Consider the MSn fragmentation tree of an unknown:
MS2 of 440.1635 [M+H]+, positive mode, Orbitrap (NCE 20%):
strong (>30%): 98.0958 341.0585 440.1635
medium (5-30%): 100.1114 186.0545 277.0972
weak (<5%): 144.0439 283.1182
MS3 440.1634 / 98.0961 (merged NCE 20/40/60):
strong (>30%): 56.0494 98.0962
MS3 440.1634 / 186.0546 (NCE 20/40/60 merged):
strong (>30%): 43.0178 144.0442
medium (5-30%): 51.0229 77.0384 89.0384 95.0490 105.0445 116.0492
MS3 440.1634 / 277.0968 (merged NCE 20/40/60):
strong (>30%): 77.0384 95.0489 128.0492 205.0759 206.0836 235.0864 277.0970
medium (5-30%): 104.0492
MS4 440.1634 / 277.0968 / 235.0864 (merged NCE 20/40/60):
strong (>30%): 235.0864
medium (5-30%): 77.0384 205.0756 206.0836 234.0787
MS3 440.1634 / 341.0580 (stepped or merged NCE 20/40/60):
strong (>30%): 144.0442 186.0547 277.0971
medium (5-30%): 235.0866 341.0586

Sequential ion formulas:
C23H26N3O4S+, minus C17H14N2O4S gives C6H12N+
C23H26N3O4S+, minus C6H13NO2S gives C17H13N2O2+, minus C2H2O gives C15H11N2O+
C23H26N3O4S+, minus C6H13N gives C17H13N2O4S+
Deduce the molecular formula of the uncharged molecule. C23H25N3O4S. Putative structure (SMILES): Cc1onc(-c2ccccc2)c1C(=O)Nc1ccc(S(=O)(=O)N2CCC(C)CC2)cc1.
